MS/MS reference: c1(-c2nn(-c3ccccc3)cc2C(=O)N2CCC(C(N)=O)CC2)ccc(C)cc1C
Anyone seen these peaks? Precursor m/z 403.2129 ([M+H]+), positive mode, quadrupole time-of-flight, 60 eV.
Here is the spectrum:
tall [30-100%] | 144.081	232.100	247.123	104.050	77.039	231.097	230.096	130.066
CCS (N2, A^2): 205.7
